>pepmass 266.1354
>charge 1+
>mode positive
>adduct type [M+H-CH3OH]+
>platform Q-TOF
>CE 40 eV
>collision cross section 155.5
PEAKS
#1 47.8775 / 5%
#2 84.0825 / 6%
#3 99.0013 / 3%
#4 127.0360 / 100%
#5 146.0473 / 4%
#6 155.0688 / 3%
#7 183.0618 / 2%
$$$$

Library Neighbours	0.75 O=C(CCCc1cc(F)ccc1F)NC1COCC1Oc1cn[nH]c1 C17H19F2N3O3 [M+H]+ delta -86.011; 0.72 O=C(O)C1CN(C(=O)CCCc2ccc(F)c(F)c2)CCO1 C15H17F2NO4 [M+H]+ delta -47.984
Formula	C16H21F2NO2
Precursor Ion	C15H18F2NO+
Fragments	127.0360 C7H5F2+, 84.0825 C5H10N+
Smiles	COCC1CCC1NC(=O)CCCc1cc(F)ccc1F
